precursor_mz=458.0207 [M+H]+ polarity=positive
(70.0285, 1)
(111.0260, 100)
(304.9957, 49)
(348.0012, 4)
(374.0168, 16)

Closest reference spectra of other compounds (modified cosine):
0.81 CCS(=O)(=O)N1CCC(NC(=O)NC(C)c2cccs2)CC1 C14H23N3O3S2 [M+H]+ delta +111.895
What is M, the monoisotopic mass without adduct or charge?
457.0129
Composition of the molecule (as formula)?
C17H20BrN3O3S2
SMILES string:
CC(NC(=O)N1CCN(S(=O)(=O)c2cccc(Br)c2)CC1)c1cccs1
Instrument:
Orbitrap ID-X
Energy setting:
NCE 15
